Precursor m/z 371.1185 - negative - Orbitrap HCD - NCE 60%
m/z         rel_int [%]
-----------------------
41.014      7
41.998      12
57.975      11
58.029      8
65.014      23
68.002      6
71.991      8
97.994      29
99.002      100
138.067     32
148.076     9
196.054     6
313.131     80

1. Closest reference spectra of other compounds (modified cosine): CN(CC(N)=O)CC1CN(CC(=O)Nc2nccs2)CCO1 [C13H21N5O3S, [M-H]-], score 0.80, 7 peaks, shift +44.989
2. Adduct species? [M-H]-
3. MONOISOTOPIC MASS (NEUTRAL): 372.1256
4. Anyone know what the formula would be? C18H20N4O3S
5. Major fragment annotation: 99.002 C3H3N2S-; 97.994 C3H2N2S-; 41.998 CNO-
6. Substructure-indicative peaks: 41.998 = cyanate
7. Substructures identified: amide, benzene ring, pyrrolidine, thiazole
8. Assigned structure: CC(=O)NCc1ccc(C(=O)N2CCCC2C(=O)Nc2nccs2)cc1
